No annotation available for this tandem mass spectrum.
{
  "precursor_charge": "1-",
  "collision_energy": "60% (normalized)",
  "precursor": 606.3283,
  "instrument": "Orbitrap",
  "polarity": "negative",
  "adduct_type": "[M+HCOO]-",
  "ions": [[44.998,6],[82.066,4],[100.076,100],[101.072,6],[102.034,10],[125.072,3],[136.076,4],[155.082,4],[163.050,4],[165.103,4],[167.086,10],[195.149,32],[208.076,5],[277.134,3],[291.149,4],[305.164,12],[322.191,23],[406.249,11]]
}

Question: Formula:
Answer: C32H43N5O4
Question: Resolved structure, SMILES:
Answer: CNC(C)C(=O)NC1CN(C(=O)CC(C)C)CCC2CCC(C(=O)NC(c3ccccc3)c3ccccc3)N2C1=O
